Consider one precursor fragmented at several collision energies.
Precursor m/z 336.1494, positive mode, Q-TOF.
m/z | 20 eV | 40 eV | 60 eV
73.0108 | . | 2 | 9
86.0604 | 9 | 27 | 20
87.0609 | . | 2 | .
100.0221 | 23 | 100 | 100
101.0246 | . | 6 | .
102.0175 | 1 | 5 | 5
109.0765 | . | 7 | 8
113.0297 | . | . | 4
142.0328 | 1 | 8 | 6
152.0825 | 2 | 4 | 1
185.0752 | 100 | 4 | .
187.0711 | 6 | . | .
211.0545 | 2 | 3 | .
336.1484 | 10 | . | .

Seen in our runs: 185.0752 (C8H13N2OS+) tops the low-energy scan, 100.0221 (C4H6NS+) tops the high-energy scan.
ADDUCT: [M+H]+
FRAGMENTS: 185.0752 C8H13N2OS+; 100.0221 C4H6NS+; 86.0604 C4H8NO+
FORMULA: C15H21N5O2S
SMILES: O=C(NCCc1ccnn1C)N1CCOCC1c1nc(C)cs1
